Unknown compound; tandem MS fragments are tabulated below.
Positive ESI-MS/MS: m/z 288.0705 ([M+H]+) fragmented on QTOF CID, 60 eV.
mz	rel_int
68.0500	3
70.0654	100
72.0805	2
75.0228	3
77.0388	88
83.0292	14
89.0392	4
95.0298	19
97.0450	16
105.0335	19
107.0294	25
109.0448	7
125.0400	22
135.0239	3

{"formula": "C12H14FNO4S", "smiles": "Cc1cc(F)c(C(=O)O)cc1S(=O)(=O)N1CCCC1"}
